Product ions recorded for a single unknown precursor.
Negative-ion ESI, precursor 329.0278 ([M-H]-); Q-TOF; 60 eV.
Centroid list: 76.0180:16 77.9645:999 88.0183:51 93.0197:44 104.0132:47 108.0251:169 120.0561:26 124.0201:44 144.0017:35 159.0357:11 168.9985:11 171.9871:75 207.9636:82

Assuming [M-H]-, subtracting the adduct gives 329.0278 + 1.0073 = 330.0351 Da for the neutral.
Elemental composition C12H12ClFN4O2S (-0.8 ppm, RDBE 8), picked from 111 formulas within 10 ppm.
Annotated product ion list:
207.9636 C6H4ClFNO2S-, loss of C6H7N3
171.9871 C6H3FNO2S-, loss of C6H8ClN3
93.0197 C3HN4-, loss of C9H10ClFO2S
77.9645 NO2S-, loss of C12H11ClFN3
Fragment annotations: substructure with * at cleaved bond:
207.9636 *NS(=O)(=O)c1ccc(F)cc1Cl
171.9871 *NS(=O)(=O)c1ccc(F)cc1*
77.9645 *NS(*)(=O)=O
This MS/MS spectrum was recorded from S(=O)(=O)(NC1(c2nnc[nH]2)CCC1)c1ccc(F)cc1Cl, which has the formula C12H12ClFN4O2S.
